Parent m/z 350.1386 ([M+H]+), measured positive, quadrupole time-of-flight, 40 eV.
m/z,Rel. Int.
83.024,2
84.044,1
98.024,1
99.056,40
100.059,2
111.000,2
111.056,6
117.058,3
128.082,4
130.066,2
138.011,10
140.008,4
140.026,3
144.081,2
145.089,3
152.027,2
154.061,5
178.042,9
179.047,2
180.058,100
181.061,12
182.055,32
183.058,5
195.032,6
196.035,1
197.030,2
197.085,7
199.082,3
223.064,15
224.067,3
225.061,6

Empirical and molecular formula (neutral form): C16H20ClN5O2
Which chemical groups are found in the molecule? aniline nitrogen; urea; benzene ring; pyrrolidine; aryl chloride
Which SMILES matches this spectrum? Cc1noc(CCNC(=O)NC2CCN(c3ccc(Cl)cc3)C2)n1
